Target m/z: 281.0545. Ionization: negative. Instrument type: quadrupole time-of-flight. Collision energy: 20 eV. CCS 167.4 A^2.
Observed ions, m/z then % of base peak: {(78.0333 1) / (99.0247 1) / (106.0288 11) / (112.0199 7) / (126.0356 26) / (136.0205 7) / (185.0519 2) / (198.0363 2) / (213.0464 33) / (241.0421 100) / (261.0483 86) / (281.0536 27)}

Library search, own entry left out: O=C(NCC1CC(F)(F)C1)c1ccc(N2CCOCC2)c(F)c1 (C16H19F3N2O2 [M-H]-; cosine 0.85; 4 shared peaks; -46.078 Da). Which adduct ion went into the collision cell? [M-H]-. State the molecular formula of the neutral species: C13H9F3N2O2. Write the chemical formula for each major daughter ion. 261.0483 C13H7F2N2O2-; 241.0421 C13H6FN2O2-; 213.0464 C12H6FN2O-; 126.0356 C6H5FNO-; 106.0288 C6H4NO-. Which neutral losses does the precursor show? FH (hydrogen fluoride) to 261.0483. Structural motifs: amide, benzene ring, pyridine, aryl fluoride. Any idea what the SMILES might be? O=C(Cn1cc(F)ccc1=O)Nc1ccc(F)cc1F.
